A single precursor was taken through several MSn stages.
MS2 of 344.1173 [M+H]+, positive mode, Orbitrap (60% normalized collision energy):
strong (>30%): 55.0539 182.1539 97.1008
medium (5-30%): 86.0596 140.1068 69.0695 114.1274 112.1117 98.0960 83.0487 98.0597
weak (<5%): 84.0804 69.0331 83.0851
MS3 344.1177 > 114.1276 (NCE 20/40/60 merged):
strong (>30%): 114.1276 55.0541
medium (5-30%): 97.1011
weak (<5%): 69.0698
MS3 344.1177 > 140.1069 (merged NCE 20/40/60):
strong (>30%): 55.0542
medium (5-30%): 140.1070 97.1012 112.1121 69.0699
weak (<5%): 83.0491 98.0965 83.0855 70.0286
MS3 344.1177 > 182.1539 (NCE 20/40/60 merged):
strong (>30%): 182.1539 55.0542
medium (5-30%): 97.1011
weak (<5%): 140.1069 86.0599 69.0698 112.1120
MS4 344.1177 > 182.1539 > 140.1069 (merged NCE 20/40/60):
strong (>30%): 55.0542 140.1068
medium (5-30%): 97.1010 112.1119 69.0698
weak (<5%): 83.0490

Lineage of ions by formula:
C17H24Cl2NO2+ -(C10H8Cl2O2)-> C7H16N+
C17H24Cl2NO2+ -(C9H10Cl2O)-> C8H14NO+
C17H24Cl2NO2+ -(C6H4Cl2O)-> C11H20NO+ -(C3H6)-> C8H14NO+
Identify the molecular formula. C17H23Cl2NO2
Substance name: 4-(2,4-dichlorophenoxy)-1-(3,5-dimethylpiperidin-1-yl)butan-1-one
Canonical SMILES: CC1CC(C)CN(C(=O)CCCOc2ccc(Cl)cc2Cl)C1
